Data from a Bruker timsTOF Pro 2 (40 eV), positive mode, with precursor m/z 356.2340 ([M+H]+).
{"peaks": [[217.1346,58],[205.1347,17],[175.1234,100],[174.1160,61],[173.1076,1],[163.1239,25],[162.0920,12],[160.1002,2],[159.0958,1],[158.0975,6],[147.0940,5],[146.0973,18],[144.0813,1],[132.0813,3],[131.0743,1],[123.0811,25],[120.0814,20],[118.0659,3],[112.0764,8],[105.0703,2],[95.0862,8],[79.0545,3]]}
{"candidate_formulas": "C15H35Cl2N5 (-0.6 ppm), C21H29N3O2 (+2.1 ppm), C16H30ClN7 (+4.5 ppm), C16H35FNO4P (-5.8 ppm), C15H34ClN3O4 (+8.3 ppm); 31 CHNOPSFCl formulas within 10 ppm", "formula": "C21H29N3O2", "fragments": "217.1346 C13H17N2O+; 175.1234 C11H15N2+; 174.1160 C11H14N2+", "rdbe": "9", "smiles": "CC(=O)N1CCN(c2ccccc2CNC(=O)C2CC23CCCC3)CC1"}
